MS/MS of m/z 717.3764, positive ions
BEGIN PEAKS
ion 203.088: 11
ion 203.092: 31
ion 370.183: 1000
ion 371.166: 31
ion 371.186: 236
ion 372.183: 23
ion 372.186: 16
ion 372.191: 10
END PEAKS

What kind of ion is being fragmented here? [2M+Na]+
Top-ranked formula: C15H24F3N5O
IHD? 5
MS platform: Bruker timsTOF Pro 2
Which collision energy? 40 eV
CCS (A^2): 253.9
